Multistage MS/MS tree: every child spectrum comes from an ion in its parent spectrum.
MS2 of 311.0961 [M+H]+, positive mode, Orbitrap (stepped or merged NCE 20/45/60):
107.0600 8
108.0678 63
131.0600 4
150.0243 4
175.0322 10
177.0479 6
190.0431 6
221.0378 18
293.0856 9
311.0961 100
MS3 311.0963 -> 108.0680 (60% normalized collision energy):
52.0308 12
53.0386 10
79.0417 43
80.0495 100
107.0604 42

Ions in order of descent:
C16H15N4OS+ -(C10H7N2OS)-> C6H8N2+
1. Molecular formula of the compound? C16H14N4OS
2. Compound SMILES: O=C(NCc1ccncc1)c1csc(Nc2ccccc2)n1
